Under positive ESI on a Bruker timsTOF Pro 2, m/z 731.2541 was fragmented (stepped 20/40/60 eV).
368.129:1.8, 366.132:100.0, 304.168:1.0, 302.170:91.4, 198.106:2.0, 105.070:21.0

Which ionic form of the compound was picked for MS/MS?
[2M+H]+
What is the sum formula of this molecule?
C17H23N3O2S2
Annotated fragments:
105.070 C8H9+
What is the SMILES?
Cc1ccccc1CS(=O)(=O)Nc1nnc(CC2CCCCC2)s1
